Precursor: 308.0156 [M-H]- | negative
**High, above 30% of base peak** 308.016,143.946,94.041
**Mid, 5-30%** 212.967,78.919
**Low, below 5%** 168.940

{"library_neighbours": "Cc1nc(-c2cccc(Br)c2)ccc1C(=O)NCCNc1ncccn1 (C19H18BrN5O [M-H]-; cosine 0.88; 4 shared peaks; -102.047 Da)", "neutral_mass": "309.0225", "formula": "C11H12BrN5O", "diagnostic_ions": "78.919 = bromide", "smiles": "O=C(NCCNc1ncccn1)c1cc(Br)c[nH]1", "instrument": "Bruker timsTOF Pro 2", "collision_energy": "stepped 20/40/60 eV", "ccs": "166.3"}
